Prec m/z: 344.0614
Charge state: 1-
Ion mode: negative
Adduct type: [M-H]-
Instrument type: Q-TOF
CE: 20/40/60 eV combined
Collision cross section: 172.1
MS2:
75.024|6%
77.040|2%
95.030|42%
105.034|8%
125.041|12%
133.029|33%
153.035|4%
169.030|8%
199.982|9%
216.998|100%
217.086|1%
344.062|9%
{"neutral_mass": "345.0682", "precursor_ion": "C14H15FNO6S-", "formula": "C14H16FNO6S", "groups": "carboxylic acid; ester; methoxy; sulfonamide; benzene ring; pyrrolidine; aryl fluoride", "name": "1-[3-fluoro-2-(methoxycarbonyl)benzenesulfonyl]-2-methylpyrrolidine-2-carboxylic acid", "smiles": "c1ccc(F)c(C(=O)OC)c1S(=O)(=O)N1CCCC1(C)C(=O)O"}
